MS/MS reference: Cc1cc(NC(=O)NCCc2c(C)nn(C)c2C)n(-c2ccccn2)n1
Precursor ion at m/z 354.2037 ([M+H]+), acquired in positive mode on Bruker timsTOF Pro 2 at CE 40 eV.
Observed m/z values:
mz:78.0345 ab:0.03 "C5H4N+"
mz:137.1080 ab:0.17 "C8H13N2+"
mz:145.0767 ab:0.02
mz:154.1347 ab:0.14 "C8H16N3+"
mz:158.0721 ab:0.05 "C9H8N3+"
mz:175.0984 ab:0.23 "C9H11N4+"
mz:180.1140 ab:0.03 "C9H14N3O+"
mz:201.0776 ab:1.00 "C10H9N4O+"
Collision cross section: 182.9
